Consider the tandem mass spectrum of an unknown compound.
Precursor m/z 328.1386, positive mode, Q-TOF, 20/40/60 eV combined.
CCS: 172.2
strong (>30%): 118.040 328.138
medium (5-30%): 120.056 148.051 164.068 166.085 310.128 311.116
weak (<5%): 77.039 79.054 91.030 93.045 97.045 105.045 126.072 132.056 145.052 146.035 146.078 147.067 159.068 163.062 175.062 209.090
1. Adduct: [M+H]+
2. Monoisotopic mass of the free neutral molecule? 327.1307
3. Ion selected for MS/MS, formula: C14H17F3N5O+
4. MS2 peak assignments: 310.128 C14H15F3N5+; 166.085 C7H11F3N+; 118.040 C6H4N3+
5. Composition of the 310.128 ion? C14H15F3N5+
6. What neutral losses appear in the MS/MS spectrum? H2O (water) to 310.128
7. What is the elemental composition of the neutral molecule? C14H16F3N5O
8. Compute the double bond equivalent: 8
9. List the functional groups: amide; primary amine; piperidine; pyrimidine; trifluoromethyl
10. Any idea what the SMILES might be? NCC1CN(C(=O)c2ncnc3[nH]ccc23)CCC1C(F)(F)F
11. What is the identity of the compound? 1-(1-{7H-pyrrolo[2,3-d]pyrimidine-4-carbonyl}-4-(trifluoromethyl)piperidin-3-yl)methanamine
